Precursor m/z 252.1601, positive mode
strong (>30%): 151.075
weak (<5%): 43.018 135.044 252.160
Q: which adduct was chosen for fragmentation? [M+H]+. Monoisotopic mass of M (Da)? 251.1521. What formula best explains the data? C14H21NO3. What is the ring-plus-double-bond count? 5. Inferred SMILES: Cc1oc(C(C)C)cc1C(=O)NCC1CCCO1. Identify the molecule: 2-methyl-N-[(oxolan-2-yl)methyl]-5-(propan-2-yl)furan-3-carboxamide. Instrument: Orbitrap ID-X. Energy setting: NCE 30%.
